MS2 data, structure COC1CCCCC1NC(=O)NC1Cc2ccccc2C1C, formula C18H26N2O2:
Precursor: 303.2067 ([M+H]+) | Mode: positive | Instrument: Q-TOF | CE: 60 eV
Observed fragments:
BEGIN PEAKS
65.038[23]
77.039[73]
79.054[426]
81.070[999]
91.055[580]
98.097[331]
115.055[55]
116.062[130]
128.062[21]
129.070[72]
131.086[253]
END PEAKS
Ion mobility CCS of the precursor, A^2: 172.1
